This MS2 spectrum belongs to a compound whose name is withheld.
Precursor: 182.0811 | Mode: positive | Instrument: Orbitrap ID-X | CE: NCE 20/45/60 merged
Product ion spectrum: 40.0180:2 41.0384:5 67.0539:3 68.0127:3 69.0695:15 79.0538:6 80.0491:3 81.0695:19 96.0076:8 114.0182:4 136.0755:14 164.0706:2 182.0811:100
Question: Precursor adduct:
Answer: [M+H]+
Question: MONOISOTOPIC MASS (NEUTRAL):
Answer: 181.0739
Question: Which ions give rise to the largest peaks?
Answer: 136.0755 C8H10NO+; 114.0182 C4H4NO3+; 96.0076 C4H2NO2+; 69.0695 C5H9+; 41.0384 C3H5+
Question: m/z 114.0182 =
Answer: C4H4NO3+
Question: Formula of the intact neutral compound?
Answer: C9H11NO3
Question: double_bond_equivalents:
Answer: 5
Question: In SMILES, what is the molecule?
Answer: O=C(O)c1coc(C2CCCC2)n1
